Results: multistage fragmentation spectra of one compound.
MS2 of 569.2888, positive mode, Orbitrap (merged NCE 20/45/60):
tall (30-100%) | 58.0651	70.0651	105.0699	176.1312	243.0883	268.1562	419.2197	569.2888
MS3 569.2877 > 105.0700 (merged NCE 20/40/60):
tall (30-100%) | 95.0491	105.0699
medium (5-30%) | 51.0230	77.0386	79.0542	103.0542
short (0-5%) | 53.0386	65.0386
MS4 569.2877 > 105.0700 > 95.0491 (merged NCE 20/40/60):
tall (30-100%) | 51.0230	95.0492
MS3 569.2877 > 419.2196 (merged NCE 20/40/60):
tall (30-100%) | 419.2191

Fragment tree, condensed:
C32H37N6O4+ -(C24H28N6O4)-> C8H9+
C32H37N6O4+ -(C9H10O2)-> C23H27N6O2+
Q: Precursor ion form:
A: [M+H]+
Q: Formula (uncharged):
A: C32H36N6O4
Q: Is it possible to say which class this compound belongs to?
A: Organoheterocyclic compounds > Diazinanes > Piperazines
Q: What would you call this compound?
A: WH-4-023
Q: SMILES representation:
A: COc1ccc(N(C(=O)Oc2c(C)cccc2C)c2ccnc(Nc3ccc(N4CCN(C)CC4)cc3)n2)c(OC)c1
